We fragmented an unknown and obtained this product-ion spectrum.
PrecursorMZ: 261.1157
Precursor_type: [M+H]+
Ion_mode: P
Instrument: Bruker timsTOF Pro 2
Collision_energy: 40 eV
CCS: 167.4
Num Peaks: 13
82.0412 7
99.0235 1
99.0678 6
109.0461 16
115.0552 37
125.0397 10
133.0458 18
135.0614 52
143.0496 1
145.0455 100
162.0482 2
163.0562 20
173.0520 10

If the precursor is [M+H]+, then M = 261.1157 - 1.0073 = 260.1084 Da.
Within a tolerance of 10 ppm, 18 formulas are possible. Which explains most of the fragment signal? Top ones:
C10H14F2N4O2 -0.2 ppm, 28%
C13H13FN4O +4.2 ppm, 98%
C8H19F2N2O3P -6.6 ppm, 45%
C8H13F5N4 +9.2 ppm, 38%
Top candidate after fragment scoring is C13H13FN4O at +4.2 ppm with RDBE 9.
Fragment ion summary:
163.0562 C10H8FO+, loss of C3H6N4
145.0455 C10H6F+, loss of C3H8N4O
135.0614 C9H8F+, loss of C4H6N4O
133.0458 C9H6F+, loss of C4H8N4O
109.0461 C7H6F+, loss of C6H8N4O; fluorobenzyl
99.0678 C3H7N4+, loss of C10H7FO
Substructure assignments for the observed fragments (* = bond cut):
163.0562 *C(=O)C1CC1c1ccc(F)cc1
135.0614 *C1CC1c1ccc(F)cc1
133.0458 *C1CC1c1ccc(F)cc1
109.0461 *C(*)c1ccc(F)cc1
Assigned: (1R,2R)-2-(4-fluorophenyl)-N-[(4H-1,2,4-triazol-3-yl)methyl]cyclopropane-1-carboxamide / C13H13FN4O / O=C(NCc1ncn[nH]1)C1CC1c1ccc(F)cc1
